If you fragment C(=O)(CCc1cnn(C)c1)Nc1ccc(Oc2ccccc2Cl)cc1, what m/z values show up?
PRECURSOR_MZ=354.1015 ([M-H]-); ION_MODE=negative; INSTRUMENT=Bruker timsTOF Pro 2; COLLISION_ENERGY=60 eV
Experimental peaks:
**large (above 30% of base peak)** 134.0252 [C7H4NO2-] 106.0298 [C6H4NO-]
**medium (5-30%)** 78.0352 [C5H4N-] 199.0890 157.0529 107.0371 172.0763
